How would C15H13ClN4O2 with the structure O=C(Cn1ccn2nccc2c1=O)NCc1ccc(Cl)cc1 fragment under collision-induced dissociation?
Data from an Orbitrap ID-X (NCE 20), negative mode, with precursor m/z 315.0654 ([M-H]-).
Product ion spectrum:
{110.0354, 2};{134.0355, 100} C6H4N3O-;{135.9954, 6};{138.0110, 2} C7H5ClN-;{148.0511, 38} C7H6N3O-;{166.0060, 9} C8H5ClNO-;{315.0655, 77} C15H12ClN4O2-
